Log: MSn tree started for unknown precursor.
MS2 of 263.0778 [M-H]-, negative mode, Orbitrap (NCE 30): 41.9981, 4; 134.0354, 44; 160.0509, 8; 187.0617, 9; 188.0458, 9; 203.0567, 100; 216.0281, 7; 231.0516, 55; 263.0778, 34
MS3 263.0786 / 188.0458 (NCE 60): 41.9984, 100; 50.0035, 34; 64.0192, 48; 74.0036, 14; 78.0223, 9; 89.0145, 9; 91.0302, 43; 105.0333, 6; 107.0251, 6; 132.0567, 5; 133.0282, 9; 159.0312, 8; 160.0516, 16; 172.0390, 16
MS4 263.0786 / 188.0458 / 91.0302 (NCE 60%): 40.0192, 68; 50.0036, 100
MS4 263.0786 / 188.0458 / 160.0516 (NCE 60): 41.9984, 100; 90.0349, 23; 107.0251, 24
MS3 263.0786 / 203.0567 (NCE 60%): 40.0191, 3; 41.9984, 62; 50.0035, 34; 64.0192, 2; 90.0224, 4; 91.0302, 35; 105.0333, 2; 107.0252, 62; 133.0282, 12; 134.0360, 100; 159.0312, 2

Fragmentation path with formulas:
C11H11N4O4-, minus C2H5NO2 gives C9H6N3O2-, minus CO gives C8H6N3O-
C11H11N4O4-, minus C2H4O2 gives C9H7N4O2-
- Best-fit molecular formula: C11H12N4O4
- Annotation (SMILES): COC(=O)C(C)NC(=O)c1ccc2[nH]c(=O)[nH]c2n1
